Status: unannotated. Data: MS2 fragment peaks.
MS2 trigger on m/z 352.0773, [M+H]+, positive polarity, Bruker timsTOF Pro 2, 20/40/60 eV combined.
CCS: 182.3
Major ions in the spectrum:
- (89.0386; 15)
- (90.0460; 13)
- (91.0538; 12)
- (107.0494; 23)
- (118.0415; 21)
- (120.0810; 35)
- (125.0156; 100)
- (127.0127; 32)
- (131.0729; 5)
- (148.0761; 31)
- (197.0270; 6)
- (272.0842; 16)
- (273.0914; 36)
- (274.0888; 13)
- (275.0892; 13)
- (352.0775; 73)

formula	C17H18ClNO3S
smiles	C(c1cccc(Cl)c1)N(C)C(=O)c1ccc(CS(C)(=O)=O)cc1
